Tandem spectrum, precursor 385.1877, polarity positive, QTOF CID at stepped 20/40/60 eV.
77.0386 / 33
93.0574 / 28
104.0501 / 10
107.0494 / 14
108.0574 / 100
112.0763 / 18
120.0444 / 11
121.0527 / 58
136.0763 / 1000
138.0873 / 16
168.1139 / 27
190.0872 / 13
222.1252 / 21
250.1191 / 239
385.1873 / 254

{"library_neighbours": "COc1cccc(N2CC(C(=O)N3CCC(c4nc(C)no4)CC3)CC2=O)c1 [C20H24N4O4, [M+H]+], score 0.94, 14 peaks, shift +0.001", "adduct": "[M+K]+", "formula": "C20H30N2O3", "smiles": "O=C(C1CCCN1C(=O)C12CC3CC(CC(C3)C1)C2)N1CCC(O)C1"}
